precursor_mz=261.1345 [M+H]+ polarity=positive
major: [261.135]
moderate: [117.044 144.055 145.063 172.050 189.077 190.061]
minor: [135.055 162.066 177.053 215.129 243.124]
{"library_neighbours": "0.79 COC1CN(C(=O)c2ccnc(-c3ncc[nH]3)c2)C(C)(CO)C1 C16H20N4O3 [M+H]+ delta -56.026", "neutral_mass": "260.1273", "formula": "C13H16N4O2", "fragments": "189.077 C9H9N4O+; 172.050 C9H6N3O+; 145.063 C8H7N3+; 144.055 C8H6N3+", "smiles": "CCC(CO)NC(=O)c1ccc2c(N)ncnc2c1", "instrument": "Orbitrap ID-X", "collision_energy": "NCE 20/45/60 merged"}
